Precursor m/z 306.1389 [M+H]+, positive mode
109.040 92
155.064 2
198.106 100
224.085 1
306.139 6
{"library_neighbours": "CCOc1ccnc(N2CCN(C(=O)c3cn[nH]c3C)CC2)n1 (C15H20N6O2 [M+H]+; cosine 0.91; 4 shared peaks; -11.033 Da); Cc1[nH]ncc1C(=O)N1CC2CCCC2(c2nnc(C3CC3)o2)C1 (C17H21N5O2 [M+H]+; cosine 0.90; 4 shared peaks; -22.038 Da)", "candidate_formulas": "C14H25ClNO2P (+1.6 ppm), C14H19N5OS (+1.9 ppm), C13H24ClN3OS (-4.1 ppm); 14 CHNOPSFCl formulas within 5 ppm", "formula": "C14H19N5OS", "fragments": "198.106 C9H16N3S+; 109.040 C5H5N2O+", "smiles": "c1(N2CCN(C(=O)c3cn[nH]c3C)CC2)nc(C)c(C)s1", "instrument": "Orbitrap ID-X", "collision_energy": "30% (normalized)"}
